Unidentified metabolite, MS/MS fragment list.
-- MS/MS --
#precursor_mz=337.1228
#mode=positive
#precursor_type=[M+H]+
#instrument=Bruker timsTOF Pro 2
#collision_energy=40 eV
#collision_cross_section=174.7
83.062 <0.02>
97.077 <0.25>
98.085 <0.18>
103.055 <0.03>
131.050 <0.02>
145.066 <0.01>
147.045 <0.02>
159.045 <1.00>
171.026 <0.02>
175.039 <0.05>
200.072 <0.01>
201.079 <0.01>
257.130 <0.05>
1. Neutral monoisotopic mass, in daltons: 336.1144
2. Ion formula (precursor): C16H21N2O4S+
3. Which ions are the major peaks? 257.130 C15H17N2O2+, 159.045 C10H7O2+, 103.055 C8H7+, 98.085 C5H10N2+, 97.077 C5H9N2+
4. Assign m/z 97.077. C5H9N2+
5. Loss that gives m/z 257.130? CH4O2S
6. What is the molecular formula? C16H20N2O4S
7. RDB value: 8
8. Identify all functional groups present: amide, secondary amine, benzene ring, piperazine, furan
9. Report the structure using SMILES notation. CC1CNCCN1C(=O)c1oc2ccccc2c1CS(C)(=O)=O
